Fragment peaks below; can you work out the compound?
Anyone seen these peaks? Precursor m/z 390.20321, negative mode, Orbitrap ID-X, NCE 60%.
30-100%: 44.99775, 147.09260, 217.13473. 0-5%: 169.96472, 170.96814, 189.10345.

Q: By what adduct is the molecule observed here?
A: [M+HCOO]-
Q: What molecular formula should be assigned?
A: C19H27N3O3
Q: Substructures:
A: amide; urea; benzene ring
Q: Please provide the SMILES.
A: CC(C)C(=O)N1CCCc2ccc(NC(=O)NCC3CCCO3)cc21
